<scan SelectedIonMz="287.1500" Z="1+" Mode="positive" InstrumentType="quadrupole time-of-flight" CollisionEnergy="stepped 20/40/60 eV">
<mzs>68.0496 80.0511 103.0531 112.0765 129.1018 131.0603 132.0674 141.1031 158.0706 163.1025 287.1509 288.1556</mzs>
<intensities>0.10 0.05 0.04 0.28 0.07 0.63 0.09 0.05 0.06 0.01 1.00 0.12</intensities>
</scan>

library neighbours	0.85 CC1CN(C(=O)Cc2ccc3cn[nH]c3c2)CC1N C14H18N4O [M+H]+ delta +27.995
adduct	[M+H-CH3OH]+
neutral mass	318.1692
candidate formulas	C16H22N4O3 (-0.8 ppm), C12H26F3N2O2P (+1.7 ppm), C16H27FO3S (+7.7 ppm); 24 CHNOPSFCl formulas within 10 ppm
formula	C16H22N4O3
fragments	158.0706 C9H8N3+; 131.0603 C8H7N2+; 112.0765 C6H10NO+; 80.0511 C5H6N+; 68.0496 C4H6N+
smiles	COC1CCN(Cc2cn(C)nc2C(=O)NCc2ccoc2)C1
name	N-[(furan-3-yl)methyl]-4-[(3-methoxypyrrolidin-1-yl)methyl]-1-methyl-1H-pyrazole-3-carboxamide
